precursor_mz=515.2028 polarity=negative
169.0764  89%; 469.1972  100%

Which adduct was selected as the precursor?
[M+HCOO]-
Which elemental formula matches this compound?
C24H25F3N6O
Functional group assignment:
urea, pyridine, piperidine, trifluoromethyl
Q: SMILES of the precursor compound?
O=C(NC1CCN(c2ccc(C(F)(F)F)cn2)CC1)N1CC=C(c2c[nH]c3ncccc23)CC1
Which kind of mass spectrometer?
Orbitrap ID-X
Energy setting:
NCE 15
